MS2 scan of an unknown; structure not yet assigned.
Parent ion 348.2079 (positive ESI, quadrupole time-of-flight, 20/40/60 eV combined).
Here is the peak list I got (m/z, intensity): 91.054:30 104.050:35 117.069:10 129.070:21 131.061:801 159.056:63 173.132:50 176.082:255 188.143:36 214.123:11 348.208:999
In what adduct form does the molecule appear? [M+H]+. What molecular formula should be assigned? C22H25N3O. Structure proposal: C(=O)(Cc1c[nH]c2ncccc12)NC1CCCc2ccc(C(C)C)cc21.
